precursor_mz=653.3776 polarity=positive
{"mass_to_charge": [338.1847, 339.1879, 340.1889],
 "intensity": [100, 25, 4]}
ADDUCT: [2M+Na]+
FORMULA: C18H25N3O2
PRECURSOR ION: C36H50N6NaO4+
FRAGMENTS: 338.1847 C18H25N3NaO2+
RDBE: 8
INSTRUMENT: Bruker timsTOF Pro 2
COLLISION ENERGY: 40 eV
CCS: 246.5
